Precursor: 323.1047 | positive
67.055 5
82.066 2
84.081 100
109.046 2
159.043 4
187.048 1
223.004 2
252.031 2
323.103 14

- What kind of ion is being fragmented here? [M+H]+
- Formulas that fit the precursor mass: C16H19FN2S2 (+0.2 ppm), C21H13F3 (+1.5 ppm), C13H17F3N2O2S (+3.5 ppm), C12H19FN2O5S (-7.6 ppm); 70 CHNOPSFCl formulas within 10 ppm
- What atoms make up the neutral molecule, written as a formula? C13H17F3N2O2S
- Exercise: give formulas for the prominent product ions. 159.043 C8H6F3+; 84.081 C5H10N+; 67.055 C5H7+
- Enter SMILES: O=S(=O)(NC(CN)C1CC1)c1ccc(C)c(C(F)(F)F)c1
- Instrument: Bruker timsTOF Pro 2
- Which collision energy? 20/40/60 eV combined
